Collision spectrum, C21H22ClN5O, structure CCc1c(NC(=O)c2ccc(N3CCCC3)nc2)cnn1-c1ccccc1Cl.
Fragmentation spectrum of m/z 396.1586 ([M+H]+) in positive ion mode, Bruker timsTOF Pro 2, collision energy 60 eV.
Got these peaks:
70.0654 16 C4H8N+
78.0342 14 C5H4N+
105.0453 9 C6H5N2+
106.0529 9 C6H6N2+
107.0607 8 C6H7N2+
119.0620 9
120.0785 28
121.0402 7 C6H5N2O+
130.0656 6 C9H8N+
132.0691 6 C8H8N2+
133.0404 29 C7H5N2O+
146.0844 7 C9H10N2+
147.0922 22 C9H11N2+
148.1001 37 C9H12N2+
166.0421 8
173.0711 9 C10H9N2O+
174.1033 6 C10H12N3+
175.0873 100 C10H11N2O+
Ion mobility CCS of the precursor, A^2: 194.9
